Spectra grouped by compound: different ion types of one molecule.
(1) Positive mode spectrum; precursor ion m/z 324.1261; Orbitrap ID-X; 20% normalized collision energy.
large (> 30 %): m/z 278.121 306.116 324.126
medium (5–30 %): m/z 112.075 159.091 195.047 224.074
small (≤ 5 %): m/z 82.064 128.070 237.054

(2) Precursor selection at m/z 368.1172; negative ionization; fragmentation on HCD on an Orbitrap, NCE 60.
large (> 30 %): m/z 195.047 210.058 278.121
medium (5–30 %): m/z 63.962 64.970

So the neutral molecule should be 323.1188 from 324.1261 as [M+H]+, 323.1190 from 368.1172 as [M+HCOO]-.
Question: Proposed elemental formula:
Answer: C16H21NO4S
Question: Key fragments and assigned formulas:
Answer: from the [M+H]+ precursor, 306.116 C16H20NO3S+, 278.121 C15H20NO2S+, 224.074 C11H14NO2S+, 195.047 C10H11O2S+, 112.075 C6H10NO+
Question: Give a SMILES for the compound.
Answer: O=C(O)C1CCN(S(=O)(=O)c2ccc3c(c2)CCCC3)CC1
